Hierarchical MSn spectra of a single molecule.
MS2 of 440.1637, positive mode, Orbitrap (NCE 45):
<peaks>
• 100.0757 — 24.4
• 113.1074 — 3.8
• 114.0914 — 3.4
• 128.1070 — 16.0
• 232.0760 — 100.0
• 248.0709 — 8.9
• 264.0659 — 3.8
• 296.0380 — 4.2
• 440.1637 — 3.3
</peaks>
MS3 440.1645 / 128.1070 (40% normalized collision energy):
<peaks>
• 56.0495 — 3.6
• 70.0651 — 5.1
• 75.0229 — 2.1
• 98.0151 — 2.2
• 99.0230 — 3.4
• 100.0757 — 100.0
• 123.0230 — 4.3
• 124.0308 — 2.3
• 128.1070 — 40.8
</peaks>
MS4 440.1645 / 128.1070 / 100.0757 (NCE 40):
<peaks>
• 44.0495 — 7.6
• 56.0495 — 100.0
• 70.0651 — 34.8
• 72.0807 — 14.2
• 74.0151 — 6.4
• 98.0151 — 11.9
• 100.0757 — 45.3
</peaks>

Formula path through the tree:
C23H26N3O4S+, minus C16H12N2O3S gives C7H14NO+, minus C2H4 gives C5H10NO+
Question: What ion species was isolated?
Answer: [M+H]+
Question: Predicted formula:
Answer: C23H25N3O4S
Question: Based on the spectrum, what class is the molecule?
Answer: Isoquinolines and derivatives / Isoquinolones and derivatives
Question: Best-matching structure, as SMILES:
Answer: O=c1[nH]c2c(c3ccccc13)Cc1cc(S(=O)(=O)NCCCN3CCOCC3)ccc1-2
